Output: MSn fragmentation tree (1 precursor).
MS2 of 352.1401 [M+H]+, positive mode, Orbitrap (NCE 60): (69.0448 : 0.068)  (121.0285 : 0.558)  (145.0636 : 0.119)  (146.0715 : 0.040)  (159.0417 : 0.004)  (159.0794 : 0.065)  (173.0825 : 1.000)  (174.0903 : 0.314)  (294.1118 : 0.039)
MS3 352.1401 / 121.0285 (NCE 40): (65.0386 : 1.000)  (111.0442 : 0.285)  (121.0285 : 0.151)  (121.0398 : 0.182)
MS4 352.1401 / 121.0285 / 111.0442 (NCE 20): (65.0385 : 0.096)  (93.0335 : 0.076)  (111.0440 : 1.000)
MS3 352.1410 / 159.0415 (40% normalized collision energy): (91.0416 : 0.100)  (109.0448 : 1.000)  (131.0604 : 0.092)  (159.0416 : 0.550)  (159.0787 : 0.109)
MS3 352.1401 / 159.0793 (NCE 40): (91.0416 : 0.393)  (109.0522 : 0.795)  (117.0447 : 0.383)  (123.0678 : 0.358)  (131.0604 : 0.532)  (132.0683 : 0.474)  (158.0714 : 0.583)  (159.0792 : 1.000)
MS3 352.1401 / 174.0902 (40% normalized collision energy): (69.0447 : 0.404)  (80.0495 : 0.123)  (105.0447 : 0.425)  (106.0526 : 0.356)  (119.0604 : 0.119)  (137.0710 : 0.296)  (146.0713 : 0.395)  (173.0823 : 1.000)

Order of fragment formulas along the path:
C18H18N5O3+, minus C11H13N5O gives C7H5O2+
C18H18N5O3+, minus C9H9N2O3 gives C9H9N3+
C18H18N5O3+, minus C9H8NO3 gives C9H10N4+
formula	C18H17N5O3
smiles	NC(=O)COc1ccc(C(=O)NCc2ccnc(-n3ccnc3)c2)cc1
